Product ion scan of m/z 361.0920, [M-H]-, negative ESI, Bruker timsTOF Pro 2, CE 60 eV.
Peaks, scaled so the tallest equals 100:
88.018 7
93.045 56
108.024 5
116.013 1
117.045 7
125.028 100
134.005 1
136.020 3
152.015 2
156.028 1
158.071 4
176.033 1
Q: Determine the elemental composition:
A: C17H13F3N4O2
Q: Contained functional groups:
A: amide; benzene ring; pyridine; pyrazole; aryl fluoride
Q: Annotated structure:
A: Cc1c(C(=O)Nc2ccc(OC(F)F)c(F)c2)cnn1-c1ccccn1
